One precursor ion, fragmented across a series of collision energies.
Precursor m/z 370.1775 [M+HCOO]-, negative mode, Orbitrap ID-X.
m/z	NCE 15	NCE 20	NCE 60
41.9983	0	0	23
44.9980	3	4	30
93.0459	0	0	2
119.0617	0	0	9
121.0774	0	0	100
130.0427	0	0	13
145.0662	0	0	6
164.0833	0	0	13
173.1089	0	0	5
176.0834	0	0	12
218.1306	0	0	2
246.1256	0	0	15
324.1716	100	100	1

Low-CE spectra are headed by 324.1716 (C19H22N3O2-); high-CE spectra are headed by 121.0774 (C7H9N2-).
Formula	C19H23N3O2
Smiles	O=C(NCC1(C(O)c2ccccc2)CC1)c1n[nH]c2c1CCCC2
